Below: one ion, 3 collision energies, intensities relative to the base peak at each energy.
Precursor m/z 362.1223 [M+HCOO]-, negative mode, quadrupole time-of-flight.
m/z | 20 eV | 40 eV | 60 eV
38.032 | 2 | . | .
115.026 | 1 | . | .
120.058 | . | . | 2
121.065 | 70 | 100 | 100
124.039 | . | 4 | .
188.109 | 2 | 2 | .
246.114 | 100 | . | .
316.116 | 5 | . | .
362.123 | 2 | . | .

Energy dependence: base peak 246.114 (C14H16NO3-) at low CE -> 121.065 (C8H9O-) at high CE.
{"fragments": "246.114 C14H16NO3-; 121.065 C8H9O-", "formula": "C15H18F3NO3", "smiles": "Cc1cccc(C)c1OCC(=O)N1CCC(O)(C(F)(F)F)C1"}
